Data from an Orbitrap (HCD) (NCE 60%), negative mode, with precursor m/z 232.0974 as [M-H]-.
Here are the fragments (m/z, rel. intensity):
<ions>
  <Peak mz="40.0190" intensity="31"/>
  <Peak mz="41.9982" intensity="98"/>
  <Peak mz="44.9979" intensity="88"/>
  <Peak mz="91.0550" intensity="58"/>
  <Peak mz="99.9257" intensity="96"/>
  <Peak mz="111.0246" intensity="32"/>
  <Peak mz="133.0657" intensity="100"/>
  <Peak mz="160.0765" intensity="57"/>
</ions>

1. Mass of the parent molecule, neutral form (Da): 233.1052
2. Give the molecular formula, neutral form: C13H15NO3
3. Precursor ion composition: C13H14NO3-
4. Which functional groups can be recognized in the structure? carboxylic acid, amide, benzene ring
5. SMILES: Cc1cccc(C(=O)NC2(C(=O)O)CCC2)c1
